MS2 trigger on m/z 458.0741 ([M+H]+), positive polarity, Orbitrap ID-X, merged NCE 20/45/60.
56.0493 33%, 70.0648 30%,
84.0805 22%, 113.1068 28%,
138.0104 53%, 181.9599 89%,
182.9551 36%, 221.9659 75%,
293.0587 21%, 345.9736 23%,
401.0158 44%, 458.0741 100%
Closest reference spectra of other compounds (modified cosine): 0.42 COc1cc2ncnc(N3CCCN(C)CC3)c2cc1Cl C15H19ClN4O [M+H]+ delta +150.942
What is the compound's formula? C21H21BrClN5
Annotate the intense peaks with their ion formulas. 401.0158 C18H15BrClN4+; 345.9736 C15H10BrClN3+; 293.0587 C16H10ClN4+; 113.1068 C6H13N2+; 84.0805 C5H10N+; 70.0648 C4H8N+; 56.0493 C3H6N+
Connectivity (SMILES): CC1CN(c2nc(-c3ccc(Cl)cc3)nnc2-c2ccc(Br)cc2)CC(C)N1
Give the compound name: 6-(4-bromophenyl)-3-(4-chlorophenyl)-5-(3,5-dimethyl-1-piperazinyl)-1,2,4-triazine
